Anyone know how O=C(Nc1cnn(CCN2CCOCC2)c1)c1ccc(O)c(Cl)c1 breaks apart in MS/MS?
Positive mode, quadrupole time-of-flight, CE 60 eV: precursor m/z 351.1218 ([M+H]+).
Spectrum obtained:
strong (>30%): 114.0917 [C6H12NO+]
medium (5-30%): 70.0659 [C4H8N+] 84.0815 [C5H10N+] 154.9898 [C7H4ClO2+] 86.0975 [C5H12N+]
weak (<5%): 126.9957 [C6H4ClO+] 68.0500 [C4H6N+]
CCS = 191.7
